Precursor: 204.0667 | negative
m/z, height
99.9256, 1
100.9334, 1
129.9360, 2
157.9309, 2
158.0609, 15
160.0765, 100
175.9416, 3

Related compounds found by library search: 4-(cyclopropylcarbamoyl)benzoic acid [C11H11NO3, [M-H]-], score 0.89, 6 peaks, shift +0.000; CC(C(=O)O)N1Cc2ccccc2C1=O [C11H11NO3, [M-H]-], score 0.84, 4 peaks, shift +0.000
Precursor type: [M-H]-
Assigned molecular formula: C11H11NO3
What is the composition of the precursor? C11H10NO3-
Annotated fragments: 160.0765 C10H10NO-; 158.0609 C10H8NO-
Does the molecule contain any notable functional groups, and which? carboxylic acid, lactam, benzene ring
Annotation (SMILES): CN1CC(C(=O)O)c2ccccc2C1=O
Which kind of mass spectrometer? Orbitrap ID-X
Collision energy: NCE 15/20/60 merged
